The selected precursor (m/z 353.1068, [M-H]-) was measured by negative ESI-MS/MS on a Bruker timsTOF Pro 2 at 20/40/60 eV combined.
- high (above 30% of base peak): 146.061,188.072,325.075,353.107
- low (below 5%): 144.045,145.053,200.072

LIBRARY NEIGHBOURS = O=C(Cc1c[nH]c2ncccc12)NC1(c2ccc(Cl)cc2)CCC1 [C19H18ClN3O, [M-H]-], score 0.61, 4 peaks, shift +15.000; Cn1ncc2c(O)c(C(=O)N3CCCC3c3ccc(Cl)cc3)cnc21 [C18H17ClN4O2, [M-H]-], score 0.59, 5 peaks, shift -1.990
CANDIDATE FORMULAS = C20H19ClN2O2 (+1.6 ppm), C21H14N4O2 (+6.8 ppm), C21H22OS2 (+8.1 ppm); 95 CHNOPSFCl formulas within 10 ppm
FORMULA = C20H19ClN2O2
PRECURSOR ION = C20H18ClN2O2-
FRAGMENTS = 325.075 C18H14ClN2O2-, 146.061 C9H8NO-, 144.045 C9H6NO-
SMILES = O=C1CCc2cc(C(=O)NC3(c4ccc(Cl)cc4)CCC3)ccc2N1
NAME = N-[1-(4-chlorophenyl)cyclobutyl]-2-oxo-1,2,3,4-tetrahydroquinoline-6-carboxamide
